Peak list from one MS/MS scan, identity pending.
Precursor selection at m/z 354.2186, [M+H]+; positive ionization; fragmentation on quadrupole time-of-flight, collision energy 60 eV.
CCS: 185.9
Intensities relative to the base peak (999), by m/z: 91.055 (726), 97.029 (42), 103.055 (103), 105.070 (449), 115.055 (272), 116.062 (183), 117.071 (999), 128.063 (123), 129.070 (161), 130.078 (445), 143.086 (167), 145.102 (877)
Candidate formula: C21H27N3O2. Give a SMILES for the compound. CC1(C)CC(NCC2CCOC2c2nc(C3CC3)no2)c2ccccc21.
